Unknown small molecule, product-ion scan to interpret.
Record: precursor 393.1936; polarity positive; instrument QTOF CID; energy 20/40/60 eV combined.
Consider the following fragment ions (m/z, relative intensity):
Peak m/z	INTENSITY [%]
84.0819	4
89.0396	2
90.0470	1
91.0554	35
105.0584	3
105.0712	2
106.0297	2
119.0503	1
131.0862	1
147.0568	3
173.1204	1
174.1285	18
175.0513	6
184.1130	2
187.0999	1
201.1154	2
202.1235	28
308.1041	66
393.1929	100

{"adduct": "[M+H]+", "formula": "C22H24N4O3", "smiles": "O=C(c1ccc(CNC(=O)c2cc(C)nc3onc(C)c23)cc1)N1CCCCC1"}
